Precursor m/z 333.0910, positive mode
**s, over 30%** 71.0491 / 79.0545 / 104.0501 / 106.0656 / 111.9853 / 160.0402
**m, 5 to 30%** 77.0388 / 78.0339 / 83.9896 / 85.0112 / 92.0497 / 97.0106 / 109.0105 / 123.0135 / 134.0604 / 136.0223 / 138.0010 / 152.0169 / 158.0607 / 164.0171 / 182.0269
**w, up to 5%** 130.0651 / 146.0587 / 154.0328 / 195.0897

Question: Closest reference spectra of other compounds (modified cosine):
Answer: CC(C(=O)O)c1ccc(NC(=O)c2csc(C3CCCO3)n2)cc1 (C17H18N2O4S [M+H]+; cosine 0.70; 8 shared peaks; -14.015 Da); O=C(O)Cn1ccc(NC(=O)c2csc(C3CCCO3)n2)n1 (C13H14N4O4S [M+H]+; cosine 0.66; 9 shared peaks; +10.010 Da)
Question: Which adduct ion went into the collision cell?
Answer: [M+H]+
Question: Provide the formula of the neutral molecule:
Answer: C16H16N2O4S
Question: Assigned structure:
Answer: s1cc(C(=O)Nc2ccc(C)cc2C(=O)O)nc1C1CCCO1
Question: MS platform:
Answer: Bruker timsTOF Pro 2
Question: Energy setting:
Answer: 60 eV
Question: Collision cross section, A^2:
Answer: 177.7
